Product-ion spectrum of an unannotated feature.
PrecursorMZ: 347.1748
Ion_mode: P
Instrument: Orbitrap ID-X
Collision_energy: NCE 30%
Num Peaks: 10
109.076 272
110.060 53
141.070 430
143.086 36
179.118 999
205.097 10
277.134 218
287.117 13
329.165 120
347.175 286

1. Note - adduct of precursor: [M+H]+
2. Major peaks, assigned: 329.165 C22H21N2O+; 277.134 C18H17N2O+; 179.118 C10H15N2O+; 141.070 C11H9+; 109.076 C6H9N2+
3. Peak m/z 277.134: C18H17N2O+
4. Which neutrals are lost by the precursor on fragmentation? H2O (water) to 329.165
5. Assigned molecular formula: C22H22N2O2
6. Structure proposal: CC(C)C(=O)Nc1cccc(NC(=O)Cc2cccc3ccccc23)c1
